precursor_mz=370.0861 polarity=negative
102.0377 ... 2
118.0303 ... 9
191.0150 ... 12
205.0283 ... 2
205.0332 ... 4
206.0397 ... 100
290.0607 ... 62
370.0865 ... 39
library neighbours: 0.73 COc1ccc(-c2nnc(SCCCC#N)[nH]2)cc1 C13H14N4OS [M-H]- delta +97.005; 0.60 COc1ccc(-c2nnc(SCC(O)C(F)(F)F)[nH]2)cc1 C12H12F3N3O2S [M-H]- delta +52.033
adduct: [M-H]-
neutral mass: 371.0940
candidate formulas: C14H21F3NO3PS (+0.5 ppm), C21H14ClN5 (-1.1 ppm), C18H17N3O4S (-1.6 ppm), C17H22ClNO4S (-6.5 ppm), C13H17N5O6S (+9.2 ppm); 127 CHNOPSFCl formulas within 10 ppm
formula: C18H17N3O4S
fragments: 290.0607 C13H12N3O3S-; 206.0397 C9H8N3OS-
rdbe: 12
smiles: COc1cccc(-c2nnc(SC3CCOC3=O)n2Cc2ccco2)c1
instrument: Bruker timsTOF Pro 2
collision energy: stepped 20/40/60 eV
ccs: 179.4
